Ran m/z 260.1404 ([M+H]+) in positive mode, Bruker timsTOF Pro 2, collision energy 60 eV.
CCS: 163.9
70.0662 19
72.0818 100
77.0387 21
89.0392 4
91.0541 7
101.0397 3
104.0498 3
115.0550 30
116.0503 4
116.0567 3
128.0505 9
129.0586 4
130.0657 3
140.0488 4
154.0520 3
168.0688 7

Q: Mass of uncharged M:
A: 259.1321
Q: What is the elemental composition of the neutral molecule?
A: C14H17N3O2
Q: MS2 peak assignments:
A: 77.0387 C6H5+; 72.0818 C4H10N+; 70.0662 C4H8N+
Q: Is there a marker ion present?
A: 77.0387 = phenyl
Q: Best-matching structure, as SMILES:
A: CN(C)CCn1ncc(C(=O)O)c1-c1ccccc1
